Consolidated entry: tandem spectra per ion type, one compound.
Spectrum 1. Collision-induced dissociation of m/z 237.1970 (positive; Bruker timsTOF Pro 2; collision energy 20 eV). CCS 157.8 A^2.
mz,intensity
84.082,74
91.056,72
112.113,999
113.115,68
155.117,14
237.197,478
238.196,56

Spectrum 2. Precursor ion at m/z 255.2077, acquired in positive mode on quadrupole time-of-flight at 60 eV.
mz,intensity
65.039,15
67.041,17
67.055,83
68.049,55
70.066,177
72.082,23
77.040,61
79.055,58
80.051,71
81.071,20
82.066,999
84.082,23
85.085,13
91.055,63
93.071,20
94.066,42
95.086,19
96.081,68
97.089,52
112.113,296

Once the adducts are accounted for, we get 254.2003 from 237.1970 as [M+H-H2O]+; 254.2004 from 255.2077 as [M+H]+.
Elemental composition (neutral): C14H26N2O2. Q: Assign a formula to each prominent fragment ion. from the [M+H-H2O]+ precursor, 112.113 C7H14N+; 84.082 C5H10N+. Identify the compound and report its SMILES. CC(C)(O)CN(C(=O)NC1CCC1(C)C)C1CC1.
